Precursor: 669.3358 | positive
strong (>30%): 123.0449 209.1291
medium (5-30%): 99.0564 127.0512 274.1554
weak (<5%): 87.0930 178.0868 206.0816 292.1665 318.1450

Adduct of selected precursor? [2M+H]+
Proposed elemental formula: C16H22N4O4
Equivalents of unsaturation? 8
Any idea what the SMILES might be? N1(C(=O)c2cc(C)oc2C)CCN(C(=O)C2(NC(N)=O)CC2)CC1
Instrument: Bruker timsTOF Pro 2
Energy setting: 60 eV
Collision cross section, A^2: 246.6
